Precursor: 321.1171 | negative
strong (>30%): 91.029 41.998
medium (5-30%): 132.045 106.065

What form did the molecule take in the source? [M-H]-. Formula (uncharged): C15H16F2N4O2. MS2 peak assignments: 132.045 C8H6NO-; 91.029 C5H3N2-; 41.998 CNO-. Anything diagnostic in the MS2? 41.998 = cyanate. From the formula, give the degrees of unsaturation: 9. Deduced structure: CNC(=O)c1ccc(C)c(NC(=O)c2cn(C)nc2C(F)F)c1. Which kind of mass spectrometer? Orbitrap ID-X. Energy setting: NCE 60.
